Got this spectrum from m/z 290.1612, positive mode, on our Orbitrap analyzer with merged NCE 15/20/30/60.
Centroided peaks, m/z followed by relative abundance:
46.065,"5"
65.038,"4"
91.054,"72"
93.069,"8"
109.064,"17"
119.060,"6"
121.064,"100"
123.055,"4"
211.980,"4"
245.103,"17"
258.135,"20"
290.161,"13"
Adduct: [M+H]+
Formula: C14H19N5O2
Smiles: N(C)(C)C(=O)NCc1cn(Cc2ccccc2OC)nn1
